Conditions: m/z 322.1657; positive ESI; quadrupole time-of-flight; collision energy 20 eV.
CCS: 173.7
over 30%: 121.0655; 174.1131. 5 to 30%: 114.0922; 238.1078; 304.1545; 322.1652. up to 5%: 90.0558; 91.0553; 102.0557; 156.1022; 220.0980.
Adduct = [M+H]+
Formula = C17H23NO5
Smiles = O1CCC(N(CCC(=O)O)C(=O)Cc2ccccc2OC)CC1
